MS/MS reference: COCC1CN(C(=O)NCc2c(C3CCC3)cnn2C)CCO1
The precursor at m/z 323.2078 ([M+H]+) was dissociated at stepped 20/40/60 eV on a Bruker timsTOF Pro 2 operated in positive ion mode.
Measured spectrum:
+++ (> 30 %): 121.076 137.108 164.082 192.114 323.209. ++ (5–30 %): 80.050 94.065 95.061 109.076 132.103 149.108 158.082.
